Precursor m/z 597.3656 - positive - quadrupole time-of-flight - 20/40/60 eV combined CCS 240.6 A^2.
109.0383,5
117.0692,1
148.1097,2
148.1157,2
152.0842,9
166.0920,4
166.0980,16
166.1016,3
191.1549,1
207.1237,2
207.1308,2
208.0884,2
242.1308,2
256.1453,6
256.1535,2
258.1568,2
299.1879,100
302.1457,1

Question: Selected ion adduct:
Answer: [2M+H]+
Question: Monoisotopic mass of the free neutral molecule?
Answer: 298.1794
Question: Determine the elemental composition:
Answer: C17H22N4O
Question: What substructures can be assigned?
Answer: amide; tertiary amine; benzene ring; piperazine; pyrazole
Question: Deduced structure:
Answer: Cc1cc(C(=O)N2CCN(C)C(Cc3ccccc3)C2)n[nH]1
